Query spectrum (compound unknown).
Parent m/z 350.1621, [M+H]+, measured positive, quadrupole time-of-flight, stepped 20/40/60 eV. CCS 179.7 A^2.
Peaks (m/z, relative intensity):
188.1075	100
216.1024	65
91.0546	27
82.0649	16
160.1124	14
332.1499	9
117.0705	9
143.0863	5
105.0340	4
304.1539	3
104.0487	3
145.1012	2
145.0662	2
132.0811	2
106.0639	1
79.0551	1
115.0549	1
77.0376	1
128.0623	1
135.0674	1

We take [M+H]+, so the intact neutral weighs 350.1621 - 1.0073 = 349.1548 Da.
Of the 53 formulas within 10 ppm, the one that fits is C19H19N5O2 (+2.7 ppm, RDBE 13).
Taking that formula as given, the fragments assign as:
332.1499 C19H18N5O+, loss of water (H2O)
216.1024 C13H14NO2+, loss of C6H6N4
188.1075 C12H14NO+, loss of C7H6N4O
160.1124 C11H14N+, loss of C8H6N4O2
117.0705 C9H9+, loss of C10H11N5O2
91.0546 C7H7+, loss of C12H13N5O2; benzyl/tropylium
82.0649 C5H8N+, loss of C14H12N4O2
Structural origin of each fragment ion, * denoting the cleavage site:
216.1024 *C(=O)C(c1ccccc1)N1CCCCC1=O
188.1075 *C(c1ccccc1)N1CCCCC1=O
91.0546 *C(*)c1ccccc1
Assigned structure O=C(Nc1ccnc2ccnn12)C(c1ccccc1)N1CCCCC1=O; molecular formula C19H19N5O2.
